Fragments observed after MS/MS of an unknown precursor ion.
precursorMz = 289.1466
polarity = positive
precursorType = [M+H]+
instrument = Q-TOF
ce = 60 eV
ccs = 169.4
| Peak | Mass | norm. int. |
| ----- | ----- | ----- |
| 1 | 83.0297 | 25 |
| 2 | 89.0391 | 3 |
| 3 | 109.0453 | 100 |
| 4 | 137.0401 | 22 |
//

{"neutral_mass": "288.1386", "fragments": "137.0401 C8H6FO+, 109.0453 C7H6F+", "diagnostic_ions": "109.0453 = fluorobenzyl", "formula": "C15H17FN4O", "rdbe": "9", "groups": "amide, benzene ring, piperidine, aryl fluoride", "smiles": "Cc1ccc(C(=O)N2CCC(n3cncn3)CC2)cc1F"}
